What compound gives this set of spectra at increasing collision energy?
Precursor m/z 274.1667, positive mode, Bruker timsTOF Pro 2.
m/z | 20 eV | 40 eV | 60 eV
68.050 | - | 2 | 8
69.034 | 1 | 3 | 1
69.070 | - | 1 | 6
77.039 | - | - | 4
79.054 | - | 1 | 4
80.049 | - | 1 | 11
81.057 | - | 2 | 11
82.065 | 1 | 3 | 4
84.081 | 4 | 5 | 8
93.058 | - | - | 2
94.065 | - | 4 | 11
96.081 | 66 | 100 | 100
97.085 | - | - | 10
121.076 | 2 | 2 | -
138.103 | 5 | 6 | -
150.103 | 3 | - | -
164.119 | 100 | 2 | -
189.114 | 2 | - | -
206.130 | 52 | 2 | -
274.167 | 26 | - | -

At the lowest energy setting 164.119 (C9H14N3+) is the base peak; at the highest, 96.081 (C6H10N+) is.
adduct: [M+H]+
fragments: 206.130 C11H16N3O+; 164.119 C9H14N3+; 96.081 C6H10N+; 94.065 C6H8N+; 81.057 C5H7N+; 80.049 C5H6N+
formula: C14H19N5O
smiles: c1cnn(CC2CCCN2Cc2noc(C3CC3)n2)c1
